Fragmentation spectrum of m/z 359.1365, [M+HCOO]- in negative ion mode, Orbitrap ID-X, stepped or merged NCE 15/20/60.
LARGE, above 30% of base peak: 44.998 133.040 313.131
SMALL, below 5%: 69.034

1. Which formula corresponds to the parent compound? C16H18N4O3
2. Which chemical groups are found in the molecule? amide; furan; pyrazole
3. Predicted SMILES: Cc1onc(C)c1CC(=O)NCCn1cc(-c2ccoc2)cn1
